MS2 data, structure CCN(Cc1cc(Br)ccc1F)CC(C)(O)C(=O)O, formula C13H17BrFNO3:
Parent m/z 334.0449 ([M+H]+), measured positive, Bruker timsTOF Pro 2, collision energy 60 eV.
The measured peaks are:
mz,intensity,formula
89.0392,2,
107.0298,40,C7H4F+
108.0377,100,C7H5F+
186.9559,77,C7H5BrF+
CCS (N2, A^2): 162.5
